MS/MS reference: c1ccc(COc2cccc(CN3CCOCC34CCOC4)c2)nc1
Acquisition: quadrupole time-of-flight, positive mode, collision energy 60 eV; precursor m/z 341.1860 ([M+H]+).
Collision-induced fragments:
strong (>30%): 92.0503 [C6H6N+] 154.0657 [C11H8N+] 155.0725 168.0814 [C12H10N+] 170.0969 [C12H12N+] 180.0813 [C13H10N+] 183.0685 [C12H9NO+] 196.0761 [C13H10NO+] 198.0919 [C13H12NO+]
medium (5-30%): 78.0348 [C5H4N+] 91.0548 [C7H7+] 105.0338 [C7H5O+] 117.0583 [C8H7N+] 128.0630 130.0654 [C9H8N+] 142.0670 [C10H8N+] 152.0630 153.0701 156.0810 [C11H10N+] 167.0744 [C12H9N+]
